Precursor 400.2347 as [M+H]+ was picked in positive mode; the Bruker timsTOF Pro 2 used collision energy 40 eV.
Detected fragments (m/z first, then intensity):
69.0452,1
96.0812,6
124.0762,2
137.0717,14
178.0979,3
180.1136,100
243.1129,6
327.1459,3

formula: C21H29N5O3
groups: amide, tertiary amine, benzene ring, piperidine
smiles: CCN(CC)C(=O)c1cccc(NC(=O)CN2CCC(c3nc(C)no3)CC2)c1
name: N,N-diethyl-3-{2-[4-(3-methyl-1,2,4-oxadiazol-5-yl)piperidin-1-yl]acetamido}benzamide
